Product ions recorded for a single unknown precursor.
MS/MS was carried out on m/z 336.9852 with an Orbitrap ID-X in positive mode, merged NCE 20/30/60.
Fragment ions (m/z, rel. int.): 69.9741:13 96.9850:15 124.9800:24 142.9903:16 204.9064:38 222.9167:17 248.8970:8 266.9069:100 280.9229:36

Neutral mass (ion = [M+H]+): 336.9852 - 1.0073 = 335.9779 Da.
The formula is C10H13BrN2O4S (0.0 ppm, RDBE 5).
Here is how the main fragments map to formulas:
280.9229 C6H6BrN2O4S+, loss of butene (C4H8)
266.9069 C5H4BrN2O4S+, loss of C5H10
248.8970 C5H2BrN2O3S+, loss of C5H12O
222.9167 C4H4BrN2O2S+, loss of C6H10O2
204.9064 C4H2BrN2OS+, loss of C6H12O3
124.9800 C4HN2OS+, loss of C6H13BrO3
Substructure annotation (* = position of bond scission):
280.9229 *OC(=O)Nc1nc(C(=O)OC)c(Br)s1
266.9069 *OC(=O)Nc1nc(C(=O)O*)c(Br)s1
Solution: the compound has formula C10H13BrN2O4S and SMILES COC(=O)c1nc(NC(=O)OC(C)(C)C)sc1Br.
Predicted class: Organoheterocyclic compounds > Azoles > Thiazoles
